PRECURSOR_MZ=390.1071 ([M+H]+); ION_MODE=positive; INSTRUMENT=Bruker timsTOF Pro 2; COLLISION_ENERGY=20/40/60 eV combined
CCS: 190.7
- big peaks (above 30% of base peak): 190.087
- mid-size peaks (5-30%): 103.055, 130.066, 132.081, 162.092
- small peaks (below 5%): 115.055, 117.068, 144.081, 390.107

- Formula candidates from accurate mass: C22H16FN3OS (0.0 ppm), C19H14F3N3O3 (+2.8 ppm), C21H15N3O5 (-3.5 ppm), C19H17ClF5N (+7.3 ppm); 152 CHNOPSFCl formulas within 10 ppm
- Best-fit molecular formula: C19H14F3N3O3
- Which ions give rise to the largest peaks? 162.092 C10H12NO+, 144.081 C10H10N+, 132.081 C9H10N+, 130.066 C9H8N+, 117.068 C9H9+, 103.055 C8H7+
- Translate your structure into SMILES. O=C(O)C1CN(Cc2nc(-c3cc(F)c(F)c(F)c3)no2)Cc2ccccc21
